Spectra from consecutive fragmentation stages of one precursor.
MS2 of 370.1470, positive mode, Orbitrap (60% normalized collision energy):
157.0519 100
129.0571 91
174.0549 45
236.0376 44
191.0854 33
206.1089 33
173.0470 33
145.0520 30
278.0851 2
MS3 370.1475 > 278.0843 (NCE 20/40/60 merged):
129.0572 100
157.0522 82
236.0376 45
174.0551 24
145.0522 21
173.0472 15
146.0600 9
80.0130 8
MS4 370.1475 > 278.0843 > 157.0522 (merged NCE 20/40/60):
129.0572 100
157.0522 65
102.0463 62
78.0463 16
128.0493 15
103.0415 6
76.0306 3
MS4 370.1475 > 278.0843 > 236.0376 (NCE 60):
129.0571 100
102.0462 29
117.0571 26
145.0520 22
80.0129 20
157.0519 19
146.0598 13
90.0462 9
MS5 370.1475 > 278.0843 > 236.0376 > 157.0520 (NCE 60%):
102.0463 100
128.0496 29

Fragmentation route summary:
C21H24NO3S+ -(C7H8)-> C14H16NO3S+ -(C3H6)-> C11H10NO3S+
Which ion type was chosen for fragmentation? [M+H]+
MolecularFormula: C21H23NO3S
Resolved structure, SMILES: CCCN1CC(c2ccc(S(C)(=O)=O)cc2)=C(c2ccc(C)cc2)C1=O
Compound: Imrecoxib
